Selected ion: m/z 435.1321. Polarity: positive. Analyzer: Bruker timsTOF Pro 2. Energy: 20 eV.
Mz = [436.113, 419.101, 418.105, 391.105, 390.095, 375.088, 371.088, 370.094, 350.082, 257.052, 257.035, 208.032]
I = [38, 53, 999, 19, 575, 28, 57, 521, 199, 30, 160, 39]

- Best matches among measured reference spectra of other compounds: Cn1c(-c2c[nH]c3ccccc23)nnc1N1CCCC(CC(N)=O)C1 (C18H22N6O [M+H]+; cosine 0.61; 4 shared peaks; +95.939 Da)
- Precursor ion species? [M+NH4]+
- Neutral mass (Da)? 417.0961
- Provide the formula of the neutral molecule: C18H11F4N7O
- In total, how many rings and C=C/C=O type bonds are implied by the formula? 15
- What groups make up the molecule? amide, benzene ring, pyrazole, trifluoromethyl, aryl fluoride
- Proposed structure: O=C(Nc1cccc(-c2nnn[nH]2)c1)c1cnn(-c2ccc(F)cc2)c1C(F)(F)F
